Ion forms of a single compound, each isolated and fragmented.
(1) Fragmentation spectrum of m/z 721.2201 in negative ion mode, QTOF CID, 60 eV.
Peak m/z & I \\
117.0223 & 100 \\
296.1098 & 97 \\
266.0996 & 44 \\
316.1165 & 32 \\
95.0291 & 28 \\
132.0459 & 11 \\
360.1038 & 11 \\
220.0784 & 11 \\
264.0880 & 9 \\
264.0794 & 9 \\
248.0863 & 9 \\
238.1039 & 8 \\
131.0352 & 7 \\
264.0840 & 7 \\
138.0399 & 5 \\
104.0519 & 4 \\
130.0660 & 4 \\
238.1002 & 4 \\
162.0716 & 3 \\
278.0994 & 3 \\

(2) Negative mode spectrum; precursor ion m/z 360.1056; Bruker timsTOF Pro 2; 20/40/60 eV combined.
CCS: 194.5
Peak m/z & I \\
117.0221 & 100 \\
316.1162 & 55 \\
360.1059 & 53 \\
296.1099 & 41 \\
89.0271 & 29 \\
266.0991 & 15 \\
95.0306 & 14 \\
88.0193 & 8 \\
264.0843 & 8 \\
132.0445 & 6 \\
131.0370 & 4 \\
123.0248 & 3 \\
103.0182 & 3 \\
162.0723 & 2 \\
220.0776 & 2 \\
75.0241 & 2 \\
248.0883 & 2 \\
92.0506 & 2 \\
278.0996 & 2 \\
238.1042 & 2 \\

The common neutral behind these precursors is 361.1137 from 721.2201 as [2M-H]-, 361.1129 from 360.1056 as [M-H]-.
FORMULA: C19H17F2NO4
FRAGMENTS: from the [2M-H]- precursor, 296.1098 C18H15FNO2-, 220.0784 C12H11FNO2-, 132.0459 C8H6NO-, 117.0223 C7H3NO-, 95.0291 C6H4F-
SMILES: C1(c2ccc(F)cc2)OCCC1CNC(=O)c1ccc(C(=O)O)cc1F
